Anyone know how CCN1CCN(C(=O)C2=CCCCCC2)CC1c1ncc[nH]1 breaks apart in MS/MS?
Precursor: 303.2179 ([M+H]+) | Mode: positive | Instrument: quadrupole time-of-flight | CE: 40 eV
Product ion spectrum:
93.070:5[C7H9+] 95.086:80[C7H11+] 112.100:10[C6H12N2+] 113.108:9[C6H13N2+] 123.081:100[C8H11O+] 178.123:8[C11H16NO+] 190.124:16[C12H16NO+] 192.139:6[C12H18NO+] 235.181:33[C14H23N2O+]
